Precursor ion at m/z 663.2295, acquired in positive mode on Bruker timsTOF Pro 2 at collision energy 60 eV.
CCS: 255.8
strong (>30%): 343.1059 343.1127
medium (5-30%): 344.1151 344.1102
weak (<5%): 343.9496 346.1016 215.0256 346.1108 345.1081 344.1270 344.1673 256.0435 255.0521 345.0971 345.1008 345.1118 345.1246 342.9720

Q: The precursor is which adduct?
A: [2M+Na]+
Q: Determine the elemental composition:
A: C16H20N2O3S
Q: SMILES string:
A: C(C)C1CN(C(=O)COCc2nc3ccccc3s2)CCO1
